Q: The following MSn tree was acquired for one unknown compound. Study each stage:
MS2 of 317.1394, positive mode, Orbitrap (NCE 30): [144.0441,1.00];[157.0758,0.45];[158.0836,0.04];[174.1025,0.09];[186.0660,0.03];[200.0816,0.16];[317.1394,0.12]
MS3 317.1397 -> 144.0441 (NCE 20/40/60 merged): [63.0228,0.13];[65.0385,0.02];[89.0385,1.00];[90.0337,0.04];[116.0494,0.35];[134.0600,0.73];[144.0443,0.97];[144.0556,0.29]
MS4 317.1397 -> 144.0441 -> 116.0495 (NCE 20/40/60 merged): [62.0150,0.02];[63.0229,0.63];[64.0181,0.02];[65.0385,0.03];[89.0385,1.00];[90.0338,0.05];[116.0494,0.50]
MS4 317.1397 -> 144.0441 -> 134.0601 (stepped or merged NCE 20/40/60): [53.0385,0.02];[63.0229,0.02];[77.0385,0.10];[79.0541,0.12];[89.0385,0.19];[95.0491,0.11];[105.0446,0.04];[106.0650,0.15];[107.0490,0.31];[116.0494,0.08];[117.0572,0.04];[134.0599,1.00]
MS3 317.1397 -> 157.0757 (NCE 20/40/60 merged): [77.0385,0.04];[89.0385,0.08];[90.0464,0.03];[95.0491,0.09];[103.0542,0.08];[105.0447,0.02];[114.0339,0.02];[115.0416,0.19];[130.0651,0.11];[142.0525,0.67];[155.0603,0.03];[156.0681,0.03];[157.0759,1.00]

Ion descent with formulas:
C19H17N4O+ -(C10H11N3)-> C9H6NO+ -(CO)-> C8H6N+
C19H17N4O+ -(C9H8N2O)-> C10H9N2+
Precursor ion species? [M+H]+. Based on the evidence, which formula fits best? C19H16N4O. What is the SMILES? Cn1cc(C=NNC(=O)c2cccc3cc[nH]c23)c2ccccc21.
